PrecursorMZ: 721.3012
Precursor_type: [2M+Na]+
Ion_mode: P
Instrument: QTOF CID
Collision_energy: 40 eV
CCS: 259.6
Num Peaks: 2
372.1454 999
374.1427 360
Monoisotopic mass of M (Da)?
349.1557
Formula:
C18H24ClN3O2
The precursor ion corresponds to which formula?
C36H48Cl2N6NaO4+
RDBE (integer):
8
